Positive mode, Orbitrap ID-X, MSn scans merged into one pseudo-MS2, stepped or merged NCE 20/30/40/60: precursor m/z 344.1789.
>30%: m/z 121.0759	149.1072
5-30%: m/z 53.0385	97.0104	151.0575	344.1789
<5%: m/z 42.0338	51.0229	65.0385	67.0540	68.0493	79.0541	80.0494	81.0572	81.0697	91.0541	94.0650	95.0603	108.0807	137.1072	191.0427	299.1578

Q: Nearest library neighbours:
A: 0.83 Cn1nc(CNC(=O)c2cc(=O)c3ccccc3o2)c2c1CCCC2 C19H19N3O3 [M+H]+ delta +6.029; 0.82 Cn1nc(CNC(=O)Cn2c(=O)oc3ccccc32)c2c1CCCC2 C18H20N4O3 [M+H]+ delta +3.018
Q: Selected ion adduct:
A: [M+H]+
Q: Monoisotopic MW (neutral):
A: 343.1718
Q: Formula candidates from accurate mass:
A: C18H27ClFNO2 (+0.5 ppm), C19H25N3OS (-0.6 ppm), C15H28ClF2NO3 (-2.8 ppm), C14H20F3N7 (-4.7 ppm); 19 CHNOPSFCl formulas within 5 ppm
Q: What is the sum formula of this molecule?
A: C19H25N3OS
Q: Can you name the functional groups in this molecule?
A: amide, thiophene, pyrazole
Q: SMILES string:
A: Cn1nc(CNC(=O)C2(c3cccs3)CCCC2)c2c1CCCC2
